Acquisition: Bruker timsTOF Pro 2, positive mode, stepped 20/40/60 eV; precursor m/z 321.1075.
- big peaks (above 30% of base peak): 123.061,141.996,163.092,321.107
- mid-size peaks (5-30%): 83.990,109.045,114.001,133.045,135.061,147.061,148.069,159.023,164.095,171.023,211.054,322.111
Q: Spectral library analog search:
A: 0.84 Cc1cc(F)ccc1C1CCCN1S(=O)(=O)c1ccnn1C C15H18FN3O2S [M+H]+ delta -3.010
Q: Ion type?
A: [M+H]+
Q: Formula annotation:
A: C16H17FN2O2S
Q: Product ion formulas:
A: 211.054 C9H11N2O2S+, 163.092 C11H12F+, 148.069 C10H9F+, 141.996 C5H4NO2S+, 135.061 C9H8F+, 123.061 C8H8F+, 114.001 C4H4NOS+, 83.990 C3H2NS+
Q: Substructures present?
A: amide; alcohol; benzene ring; pyrrolidine; thiazole; aryl fluoride
Q: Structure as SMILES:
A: Cc1cc(F)ccc1C1CCCN1C(=O)c1csc(CO)n1
